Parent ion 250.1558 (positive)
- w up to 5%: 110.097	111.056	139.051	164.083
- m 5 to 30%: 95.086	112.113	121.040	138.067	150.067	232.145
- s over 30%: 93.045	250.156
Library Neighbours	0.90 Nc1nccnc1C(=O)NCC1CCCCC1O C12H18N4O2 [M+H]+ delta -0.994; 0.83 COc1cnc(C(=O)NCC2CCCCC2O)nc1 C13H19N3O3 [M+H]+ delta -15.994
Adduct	[M+H]+
Formula	C13H19N3O2
Smiles	Cc1cnc(C(=O)N2CCCC(CO)CC2)cn1
Name	[1-(5-methylpyrazine-2-carbonyl)azepan-4-yl]methanol
Instrument	Bruker timsTOF Pro 2
Collision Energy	stepped 20/40/60 eV
